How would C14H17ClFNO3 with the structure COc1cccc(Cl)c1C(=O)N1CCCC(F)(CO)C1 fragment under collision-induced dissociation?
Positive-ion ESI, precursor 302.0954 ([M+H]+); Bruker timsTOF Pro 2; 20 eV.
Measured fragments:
+++ (> 30 %)	169.006
++ (5–30 %)	302.095 282.089
